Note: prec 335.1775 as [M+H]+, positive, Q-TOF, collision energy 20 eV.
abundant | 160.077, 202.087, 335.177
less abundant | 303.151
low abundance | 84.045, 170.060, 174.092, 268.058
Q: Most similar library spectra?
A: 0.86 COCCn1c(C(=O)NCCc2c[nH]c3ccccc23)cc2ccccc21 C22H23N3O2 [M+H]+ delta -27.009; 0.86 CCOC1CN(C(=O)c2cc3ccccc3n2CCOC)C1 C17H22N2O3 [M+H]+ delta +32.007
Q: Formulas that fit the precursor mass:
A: C18H23FN2O3 (+2.9 ppm), C18H23F5 (-5.3 ppm), C13H24ClFN6O (+5.4 ppm); 39 CHNOPSFCl formulas within 10 ppm
Q: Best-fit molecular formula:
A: C18H23FN2O3
Q: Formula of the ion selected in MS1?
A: C18H24FN2O3+
Q: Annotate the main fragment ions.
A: 303.151 C17H20FN2O2+, 202.087 C12H12NO2+, 160.077 C7H11FNO2+
Q: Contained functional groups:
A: amide; methoxy; benzene ring; indole
Q: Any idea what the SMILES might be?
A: COCCn1c(C(=O)N2CCCOC(CF)C2)cc2ccccc21
Q: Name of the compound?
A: 2-[2-(fluoromethyl)-1,4-oxazepane-4-carbonyl]-1-(2-methoxyethyl)-1H-indole
